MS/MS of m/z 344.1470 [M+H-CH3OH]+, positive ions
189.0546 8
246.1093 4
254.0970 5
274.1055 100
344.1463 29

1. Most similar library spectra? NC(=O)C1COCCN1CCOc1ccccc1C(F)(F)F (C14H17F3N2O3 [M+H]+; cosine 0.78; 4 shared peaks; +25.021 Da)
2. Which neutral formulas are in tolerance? C18H24F3NO4 (+0.5 ppm), C10H27Cl2N9O2 (-1.4 ppm), C15H32Cl2FN3S (-5.0 ppm); 77 CHNOPSFCl formulas within 10 ppm
3. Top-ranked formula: C18H24F3NO4
4. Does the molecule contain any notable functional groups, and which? ester, amide, methoxy, benzene ring, trifluoromethyl
5. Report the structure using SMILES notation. COC(=O)C(C)(C)C(C)(C)NC(=O)C(C)Oc1ccccc1C(F)(F)F
6. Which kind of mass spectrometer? Bruker timsTOF Pro 2
7. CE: 20 eV
8. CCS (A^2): 168.8
